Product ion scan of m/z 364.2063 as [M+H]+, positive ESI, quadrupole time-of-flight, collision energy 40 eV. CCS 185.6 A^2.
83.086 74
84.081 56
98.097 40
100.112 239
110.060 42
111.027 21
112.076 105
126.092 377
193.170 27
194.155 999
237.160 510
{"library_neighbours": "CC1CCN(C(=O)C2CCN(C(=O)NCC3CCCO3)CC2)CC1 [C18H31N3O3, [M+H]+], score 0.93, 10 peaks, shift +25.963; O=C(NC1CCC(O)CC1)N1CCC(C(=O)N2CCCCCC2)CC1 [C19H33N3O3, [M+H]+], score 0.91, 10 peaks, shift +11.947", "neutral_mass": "363.1980", "formula": "C19H29N3O2S", "diagnostic_ions": "84.081 = tetrahydropyridinium (piperidine type)", "rdbe": "7", "name": "4-(3-methylpiperidine-1-carbonyl)-N-[2-(thiophen-2-yl)ethyl]piperidine-1-carboxamide", "smiles": "CC1CCCN(C(=O)C2CCN(C(=O)NCCc3cccs3)CC2)C1"}
